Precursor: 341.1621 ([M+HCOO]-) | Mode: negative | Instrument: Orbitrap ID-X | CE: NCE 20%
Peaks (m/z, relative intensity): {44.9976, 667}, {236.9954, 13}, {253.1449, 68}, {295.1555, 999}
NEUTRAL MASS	296.1637
FORMULA	C17H20N4O
PRECURSOR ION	C18H21N4O3-
GROUPS	amide; benzene ring; piperidine; pyrimidine
SMILES	CC(=O)N1CCC(Nc2cc(-c3ccccc3)ncn2)CC1
